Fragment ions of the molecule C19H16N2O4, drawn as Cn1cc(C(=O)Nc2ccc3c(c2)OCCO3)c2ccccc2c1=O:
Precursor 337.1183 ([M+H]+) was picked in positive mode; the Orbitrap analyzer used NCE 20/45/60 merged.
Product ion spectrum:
89.038 / 5 (C7H5+)
131.049 / 11
158.060 / 11 (C10H8NO+)
160.076 / 27 (C10H10NO+)
186.055 / 100 (C11H8NO2+)
337.119 / 21 (C19H17N2O4+)
